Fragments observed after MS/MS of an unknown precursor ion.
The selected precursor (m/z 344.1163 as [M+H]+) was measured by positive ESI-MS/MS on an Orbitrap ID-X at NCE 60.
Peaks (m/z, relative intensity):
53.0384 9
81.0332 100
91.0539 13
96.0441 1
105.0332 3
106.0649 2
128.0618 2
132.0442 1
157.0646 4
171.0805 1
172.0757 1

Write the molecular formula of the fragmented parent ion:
C18H19ClN3O2+
Elemental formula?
C18H18ClN3O2
Can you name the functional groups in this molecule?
amide, benzene ring, furan, pyrazole, aryl chloride
Structure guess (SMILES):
Cc1nn(Cc2ccc(C(=O)NCc3ccccc3)o2)c(C)c1Cl
